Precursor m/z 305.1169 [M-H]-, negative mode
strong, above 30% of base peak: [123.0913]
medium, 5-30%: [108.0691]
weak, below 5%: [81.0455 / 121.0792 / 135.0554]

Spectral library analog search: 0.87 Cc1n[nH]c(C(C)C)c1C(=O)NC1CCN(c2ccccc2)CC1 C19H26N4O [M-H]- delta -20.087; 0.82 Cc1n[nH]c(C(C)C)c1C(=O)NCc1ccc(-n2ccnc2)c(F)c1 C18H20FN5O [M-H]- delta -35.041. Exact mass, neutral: 306.1247. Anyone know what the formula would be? C15H19ClN4O. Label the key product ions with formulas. 135.0554 C7H7N2O-, 123.0913 C7H11N2-, 108.0691 C6H8N2-, 81.0455 C4H5N2-. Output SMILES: Cc1n[nH]c(C(C)C)c1C(=O)NC(C)c1ccc(Cl)cn1. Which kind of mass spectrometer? Bruker timsTOF Pro 2. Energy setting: 40 eV. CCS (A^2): 179.2.
